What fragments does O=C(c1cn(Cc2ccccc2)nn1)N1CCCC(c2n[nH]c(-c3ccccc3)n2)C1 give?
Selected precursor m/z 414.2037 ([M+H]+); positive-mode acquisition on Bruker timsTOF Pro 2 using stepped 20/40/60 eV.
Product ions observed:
<peaks>
    Peak: 91.055, Intensity: 100
    Peak: 104.050, Intensity: 6
    Peak: 158.062, Intensity: 9
    Peak: 160.078, Intensity: 14
    Peak: 172.088, Intensity: 12
    Peak: 172.113, Intensity: 4
    Peak: 198.103, Intensity: 7
    Peak: 200.119, Intensity: 8
    Peak: 227.130, Intensity: 39
    Peak: 229.146, Intensity: 12
    Peak: 236.119, Intensity: 6
    Peak: 266.140, Intensity: 5
    Peak: 267.145, Intensity: 4
    Peak: 279.125, Intensity: 9
    Peak: 295.143, Intensity: 5
    Peak: 386.198, Intensity: 65
    Peak: 414.204, Intensity: 93
</peaks>
